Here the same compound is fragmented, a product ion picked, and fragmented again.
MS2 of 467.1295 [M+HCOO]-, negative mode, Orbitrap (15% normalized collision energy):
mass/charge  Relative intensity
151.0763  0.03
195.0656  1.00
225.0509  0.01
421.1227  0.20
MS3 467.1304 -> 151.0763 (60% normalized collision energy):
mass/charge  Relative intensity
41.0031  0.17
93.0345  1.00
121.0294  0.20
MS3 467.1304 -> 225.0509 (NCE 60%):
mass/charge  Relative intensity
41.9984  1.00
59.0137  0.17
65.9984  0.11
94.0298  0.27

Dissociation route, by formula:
C20H23N2O11- -(C11H12N2O9)-> C9H11O2-
C20H23N2O11- -(C11H14O6)-> C9H9N2O5-
Formula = C19H22N2O9
Class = Nucleosides, nucleotides, and analogues / Pyrimidine nucleosides
Smiles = COc1cc(C)c(C(=O)OC2C(O)C(CO)OC2n2ccc(=O)[nH]c2=O)c(OC)c1
Name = kipukasin E
